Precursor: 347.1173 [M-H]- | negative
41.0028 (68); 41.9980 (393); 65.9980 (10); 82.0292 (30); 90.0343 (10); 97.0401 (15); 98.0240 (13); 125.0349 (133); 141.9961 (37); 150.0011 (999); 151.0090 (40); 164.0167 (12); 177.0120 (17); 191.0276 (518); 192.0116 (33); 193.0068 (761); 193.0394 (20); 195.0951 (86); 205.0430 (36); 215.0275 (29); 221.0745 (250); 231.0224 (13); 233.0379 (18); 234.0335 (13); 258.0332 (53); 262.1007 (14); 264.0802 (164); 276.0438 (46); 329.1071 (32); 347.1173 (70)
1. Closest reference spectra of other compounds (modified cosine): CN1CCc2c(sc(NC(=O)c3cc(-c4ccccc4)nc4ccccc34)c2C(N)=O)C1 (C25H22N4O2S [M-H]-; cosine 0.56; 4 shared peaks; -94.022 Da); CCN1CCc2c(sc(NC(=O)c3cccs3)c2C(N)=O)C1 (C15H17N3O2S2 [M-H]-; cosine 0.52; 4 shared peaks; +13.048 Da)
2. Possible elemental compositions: C13H26F2O4S2 (+1.5 ppm), C15H22ClFN2O4 (-1.8 ppm), C16H20N4O3S (-3.0 ppm); 43 CHNOPSFCl formulas within 5 ppm
3. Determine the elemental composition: C16H20N4O3S
4. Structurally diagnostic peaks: 41.9980 = cyanate
5. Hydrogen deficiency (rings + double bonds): 9
6. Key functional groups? amide; tertiary amine; thiophene
7. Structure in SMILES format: Cc1cc(C(=O)Nc2sc3c(c2C(N)=O)CCN(C(C)C)C3)no1
8. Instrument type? Orbitrap ID-X
9. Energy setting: NCE 45
